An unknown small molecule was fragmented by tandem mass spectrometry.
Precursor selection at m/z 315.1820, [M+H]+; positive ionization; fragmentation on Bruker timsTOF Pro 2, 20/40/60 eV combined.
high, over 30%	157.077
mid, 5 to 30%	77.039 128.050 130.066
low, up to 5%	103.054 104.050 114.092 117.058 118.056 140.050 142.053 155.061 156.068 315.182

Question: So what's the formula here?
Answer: C17H22N4O2
Question: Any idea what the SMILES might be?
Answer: COCC1(C(N)=O)CCCN1Cc1cnn(-c2ccccc2)c1
